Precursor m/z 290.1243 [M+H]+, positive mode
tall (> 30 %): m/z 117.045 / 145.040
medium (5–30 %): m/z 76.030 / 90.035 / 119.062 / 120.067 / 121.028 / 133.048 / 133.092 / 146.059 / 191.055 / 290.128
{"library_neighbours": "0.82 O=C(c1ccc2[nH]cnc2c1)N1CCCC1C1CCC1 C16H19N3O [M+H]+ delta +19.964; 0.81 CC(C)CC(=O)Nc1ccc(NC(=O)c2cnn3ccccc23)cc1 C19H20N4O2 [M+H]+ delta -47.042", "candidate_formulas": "C11H17F2N5S (-0.9 ppm), C13H15N5O3 (-1.6 ppm), C7H17F2N5O5 (-9.5 ppm); 24 CHNOPSFCl formulas within 10 ppm", "formula": "C13H15N5O3", "precursor_ion": "C13H16N5O3+", "smiles": "CCCN(CC(=O)O)C(=O)c1ccc(-n2cnnn2)cc1", "instrument": "Bruker timsTOF Pro 2", "collision_energy": "stepped 20/40/60 eV", "ccs": "178.0"}
